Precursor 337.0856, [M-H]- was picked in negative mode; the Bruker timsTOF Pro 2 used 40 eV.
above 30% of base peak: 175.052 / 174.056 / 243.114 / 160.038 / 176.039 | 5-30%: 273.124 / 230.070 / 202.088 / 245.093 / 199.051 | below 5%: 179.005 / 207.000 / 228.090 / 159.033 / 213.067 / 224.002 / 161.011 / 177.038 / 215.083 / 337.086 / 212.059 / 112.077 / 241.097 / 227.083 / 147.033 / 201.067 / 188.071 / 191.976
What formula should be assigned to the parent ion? C15H17N2O5S-
Can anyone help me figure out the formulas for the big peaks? 179.005 C8H5NO2S-, 176.039 C6H10NO3S-, 160.038 C9H6NO2-
Determine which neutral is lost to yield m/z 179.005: C7H12NO3
Write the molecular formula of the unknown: C15H18N2O5S
Substructures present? imide, sulfonamide, benzene ring
Deduced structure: CN1C(=O)c2ccc(S(=O)(=O)NC3CCOC3(C)C)cc2C1=O
